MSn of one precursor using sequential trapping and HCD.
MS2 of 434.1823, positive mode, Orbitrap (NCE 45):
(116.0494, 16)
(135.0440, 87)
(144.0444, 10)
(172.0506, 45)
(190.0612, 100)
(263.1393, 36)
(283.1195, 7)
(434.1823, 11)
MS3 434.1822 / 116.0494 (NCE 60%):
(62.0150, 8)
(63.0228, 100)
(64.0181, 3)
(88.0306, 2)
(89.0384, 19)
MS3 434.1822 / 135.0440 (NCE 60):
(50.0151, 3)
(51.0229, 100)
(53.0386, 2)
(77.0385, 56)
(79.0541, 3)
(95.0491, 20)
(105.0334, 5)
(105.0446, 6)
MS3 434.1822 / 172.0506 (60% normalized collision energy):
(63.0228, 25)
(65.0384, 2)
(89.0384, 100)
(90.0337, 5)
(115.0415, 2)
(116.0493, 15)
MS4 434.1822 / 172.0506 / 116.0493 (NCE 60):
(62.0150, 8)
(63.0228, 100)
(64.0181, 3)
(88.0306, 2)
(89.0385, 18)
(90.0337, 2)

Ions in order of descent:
C23H24N5O4+, minus C15H18N4O4 gives C8H6N+
C23H24N5O4+, minus C15H17N5O2 gives C8H7O2+
C23H24N5O4+, minus C14H18N2O3 gives C9H6N3O+, minus CN2O gives C8H6N+
{"adduct": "[M+H]+", "formula": "C23H23N5O4", "smiles": "O=C(NCc1ccc2c(c1)OCO2)C1CCCN(C(=O)c2cc(-c3ccncc3)n[nH]2)C1", "name": "N-[(2H-1,3-BENZODIOXOL-5-YL)METHYL]-1-[5-(PYRIDIN-4-YL)-1H-PYRAZOLE-3-CARBONYL]PIPERIDINE-3-CARBOXAMIDE"}
